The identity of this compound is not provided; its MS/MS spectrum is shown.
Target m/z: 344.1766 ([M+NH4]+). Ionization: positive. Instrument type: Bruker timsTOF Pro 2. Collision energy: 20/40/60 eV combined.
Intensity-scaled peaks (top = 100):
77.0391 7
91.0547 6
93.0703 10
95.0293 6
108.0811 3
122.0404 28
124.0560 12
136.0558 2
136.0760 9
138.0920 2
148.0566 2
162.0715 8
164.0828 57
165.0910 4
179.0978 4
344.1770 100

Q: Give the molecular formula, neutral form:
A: C14H22N4O3S
Q: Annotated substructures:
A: sulfonamide; urea; pyridine; piperidine
Q: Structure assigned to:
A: 3-(1-methanesulfonylpiperidin-4-yl)-3-methyl-1-(2-methylpyridin-4-yl)urea
Q: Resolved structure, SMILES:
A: C1(N(C)C(=O)Nc2ccnc(C)c2)CCN(S(C)(=O)=O)CC1
